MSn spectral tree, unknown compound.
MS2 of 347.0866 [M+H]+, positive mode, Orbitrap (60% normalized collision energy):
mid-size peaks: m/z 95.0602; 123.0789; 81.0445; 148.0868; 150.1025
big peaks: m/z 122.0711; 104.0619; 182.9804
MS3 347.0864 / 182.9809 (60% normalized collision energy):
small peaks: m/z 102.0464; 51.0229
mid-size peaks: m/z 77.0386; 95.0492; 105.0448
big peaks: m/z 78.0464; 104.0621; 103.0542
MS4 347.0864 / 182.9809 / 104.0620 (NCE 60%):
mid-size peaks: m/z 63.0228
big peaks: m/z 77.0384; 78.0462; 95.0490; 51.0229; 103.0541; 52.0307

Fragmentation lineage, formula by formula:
C16H20BrN4+, minus C8H12N4 gives C8H8Br+, minus Br gives C8H8+
Assigned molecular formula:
C16H19BrN4
Identify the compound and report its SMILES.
Brc1ccc(CCN2CCN(c3ccncn3)CC2)cc1
